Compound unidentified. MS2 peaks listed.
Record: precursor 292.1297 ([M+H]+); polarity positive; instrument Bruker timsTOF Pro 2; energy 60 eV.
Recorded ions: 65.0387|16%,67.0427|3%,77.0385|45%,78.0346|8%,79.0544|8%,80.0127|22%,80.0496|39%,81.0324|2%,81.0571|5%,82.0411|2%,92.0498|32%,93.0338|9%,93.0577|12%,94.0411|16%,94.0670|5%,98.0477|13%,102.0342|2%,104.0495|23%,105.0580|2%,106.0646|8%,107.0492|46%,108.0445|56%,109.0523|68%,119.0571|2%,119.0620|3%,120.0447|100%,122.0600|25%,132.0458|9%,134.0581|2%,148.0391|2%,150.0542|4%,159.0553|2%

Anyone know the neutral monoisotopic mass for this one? 291.1219
Base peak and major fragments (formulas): 120.0447 C7H6NO+; 109.0523 C6H7NO+; 108.0445 C6H6NO+; 107.0492 C7H7O+; 77.0385 C6H5+
Neutral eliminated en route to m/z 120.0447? C7H12N2O3
Chemical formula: C14H17N3O4
From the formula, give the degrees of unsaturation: 8
Structural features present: amide, benzene ring
2D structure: CCOCC(=O)Nc1ccc(OCc2nc(C)no2)cc1
